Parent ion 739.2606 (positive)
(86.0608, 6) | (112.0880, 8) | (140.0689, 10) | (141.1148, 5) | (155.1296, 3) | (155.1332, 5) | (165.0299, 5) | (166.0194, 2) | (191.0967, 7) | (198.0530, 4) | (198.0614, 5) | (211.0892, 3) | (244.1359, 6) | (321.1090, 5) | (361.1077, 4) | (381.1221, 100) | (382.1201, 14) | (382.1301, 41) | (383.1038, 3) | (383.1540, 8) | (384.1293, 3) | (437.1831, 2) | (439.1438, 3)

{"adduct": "[2M+Na]+", "formula": "C19H22N2O3S", "fragments": "86.0608 C4H8NO+", "smiles": "O=S(=O)(N1CC=C(c2cccc3ccccc23)CC1)N1CCOCC1", "instrument": "Bruker timsTOF Pro 2", "collision_energy": "60 eV", "ccs": "262.3"}
